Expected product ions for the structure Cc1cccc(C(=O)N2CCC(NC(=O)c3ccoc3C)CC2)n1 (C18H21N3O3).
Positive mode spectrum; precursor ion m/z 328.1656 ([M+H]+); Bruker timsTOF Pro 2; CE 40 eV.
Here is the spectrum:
high, above 30% of base peak: 92.0503 [C6H6N+] 109.0291 [C6H5O2+] | mid, 5-30%: 120.0448 [C7H6NO+] | low, below 5%: 149.0716 [C8H9N2O+] 203.1183 [C12H15N2O+]
